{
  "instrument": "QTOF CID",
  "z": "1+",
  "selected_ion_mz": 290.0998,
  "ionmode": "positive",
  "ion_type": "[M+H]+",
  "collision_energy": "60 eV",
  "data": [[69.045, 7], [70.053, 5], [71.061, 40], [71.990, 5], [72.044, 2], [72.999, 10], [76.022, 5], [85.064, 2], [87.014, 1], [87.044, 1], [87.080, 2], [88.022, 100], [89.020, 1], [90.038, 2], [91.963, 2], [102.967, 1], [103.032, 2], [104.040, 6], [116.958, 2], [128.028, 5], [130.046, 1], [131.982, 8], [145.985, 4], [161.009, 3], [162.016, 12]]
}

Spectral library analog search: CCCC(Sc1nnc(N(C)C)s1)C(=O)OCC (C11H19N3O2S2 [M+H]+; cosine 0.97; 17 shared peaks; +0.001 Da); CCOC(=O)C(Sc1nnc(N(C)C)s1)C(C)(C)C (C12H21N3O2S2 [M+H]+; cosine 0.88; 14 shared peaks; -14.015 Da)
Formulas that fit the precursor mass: C19H15NS (0.0 ppm), C11H19N3O2S2 (+2.3 ppm), C9H16N5O4P (-5.1 ppm); 37 CHNOPSFCl formulas within 10 ppm
Give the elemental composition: C11H19N3O2S2
What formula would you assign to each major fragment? 162.016 C4H8N3S2+, 145.985 C3H4N3S2+, 128.028 C4H6N3S+
Deduced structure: COC(=O)C(CC(C)C)Sc1nnc(N(C)C)s1
